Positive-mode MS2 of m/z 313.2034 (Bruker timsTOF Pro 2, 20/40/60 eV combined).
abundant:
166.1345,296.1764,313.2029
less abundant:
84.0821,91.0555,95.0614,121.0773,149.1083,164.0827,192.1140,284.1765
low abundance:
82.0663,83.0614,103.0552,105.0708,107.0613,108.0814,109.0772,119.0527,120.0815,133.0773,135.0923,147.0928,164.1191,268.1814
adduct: [M+H]+
formula: C18H24N4O
smiles: Cn1nccc1C1CCN(C(=O)C(CN)c2ccccc2)CC1
name: 3-amino-1-[4-(1-methyl-1H-pyrazol-5-yl)piperidin-1-yl]-2-phenylpropan-1-one
